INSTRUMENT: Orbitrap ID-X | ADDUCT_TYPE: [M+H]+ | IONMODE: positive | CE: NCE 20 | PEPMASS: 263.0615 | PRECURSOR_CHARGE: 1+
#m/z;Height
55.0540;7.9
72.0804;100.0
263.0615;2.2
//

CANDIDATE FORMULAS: C10H15ClN2O2S (-0.2 ppm), C9H15N2O3PS (+0.5 ppm), C8H11FN4O3S (+2.4 ppm), C7H16ClFN2O3S (-4.6 ppm); 19 CHNOPSFCl formulas within 5 ppm
FORMULA: C10H15ClN2O2S
FRAGMENTS: 72.0804 C4H10N+, 55.0540 C4H7+
RDBE: 4
SMILES: NCC(C)(C)NS(=O)(=O)c1ccccc1Cl
